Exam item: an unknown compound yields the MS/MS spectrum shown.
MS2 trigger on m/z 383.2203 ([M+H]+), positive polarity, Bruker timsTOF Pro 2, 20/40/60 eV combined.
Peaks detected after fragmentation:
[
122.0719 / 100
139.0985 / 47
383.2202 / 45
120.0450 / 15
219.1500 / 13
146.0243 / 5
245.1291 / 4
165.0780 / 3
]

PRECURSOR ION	C20H27N6O2+
FRAGMENTS	139.0985 C6H11N4+, 122.0719 C6H8N3+, 120.0450 C7H6NO+
FORMULA	C20H26N6O2
RDBE	11
GROUPS	amide, urea, benzene ring
SMILES	O=C(Nc1ccc(C(=O)N2CCCCCC2)cc1)NC1CCCn2ncnc21
